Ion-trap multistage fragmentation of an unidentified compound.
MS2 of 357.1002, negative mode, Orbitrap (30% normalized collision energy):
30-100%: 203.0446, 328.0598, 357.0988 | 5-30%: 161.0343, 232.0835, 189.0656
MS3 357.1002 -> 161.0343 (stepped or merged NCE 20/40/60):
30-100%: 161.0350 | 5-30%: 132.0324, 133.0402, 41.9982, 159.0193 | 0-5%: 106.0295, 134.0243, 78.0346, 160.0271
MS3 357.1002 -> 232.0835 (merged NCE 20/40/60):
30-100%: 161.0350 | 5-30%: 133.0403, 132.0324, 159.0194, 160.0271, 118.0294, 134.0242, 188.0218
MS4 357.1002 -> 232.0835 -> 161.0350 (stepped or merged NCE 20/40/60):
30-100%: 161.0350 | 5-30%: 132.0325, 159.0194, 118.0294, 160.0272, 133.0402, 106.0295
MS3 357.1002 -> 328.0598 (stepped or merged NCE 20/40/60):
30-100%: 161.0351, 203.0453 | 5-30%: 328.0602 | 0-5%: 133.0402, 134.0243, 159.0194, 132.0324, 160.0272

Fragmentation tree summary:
C19H18ClN2O3- -(C7H6Cl)-> C12H12N2O3-
C19H18ClN2O3- -(C2H5)-> C17H13ClN2O3-
Adduct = [M-H]-
Formula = C19H19ClN2O3
Smiles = CCOc1ccc2c(c1)C(NC(C)=O)C(=O)N2Cc1cccc(Cl)c1
